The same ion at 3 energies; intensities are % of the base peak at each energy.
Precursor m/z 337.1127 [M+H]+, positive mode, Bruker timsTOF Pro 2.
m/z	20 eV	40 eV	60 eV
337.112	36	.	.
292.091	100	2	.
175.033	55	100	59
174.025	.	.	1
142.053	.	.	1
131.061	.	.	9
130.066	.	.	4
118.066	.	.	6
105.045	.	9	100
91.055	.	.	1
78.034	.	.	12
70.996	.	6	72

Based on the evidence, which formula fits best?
C18H16N4OS
Structural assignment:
NC(=O)C1Cc2ccccc2N1Cc1csc(-c2ccccn2)n1
